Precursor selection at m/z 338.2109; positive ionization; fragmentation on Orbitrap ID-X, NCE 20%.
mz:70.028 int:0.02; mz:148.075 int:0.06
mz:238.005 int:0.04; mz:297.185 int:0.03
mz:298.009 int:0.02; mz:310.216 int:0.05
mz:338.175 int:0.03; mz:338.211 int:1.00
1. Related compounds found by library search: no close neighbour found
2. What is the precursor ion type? [M+H]+
3. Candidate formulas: C14H31N3O4S (+0.3 ppm), C22H27NO2 (-1.6 ppm), C13H29FN5O2P (-2.0 ppm), C17H27F4NO (+2.2 ppm); 13 CHNOPSFCl formulas within 5 ppm
4. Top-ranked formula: C22H27NO2
5. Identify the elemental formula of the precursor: C22H28NO2+
6. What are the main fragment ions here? 310.216 C21H28NO+, 297.185 C20H25O2+, 148.075 C9H10NO+
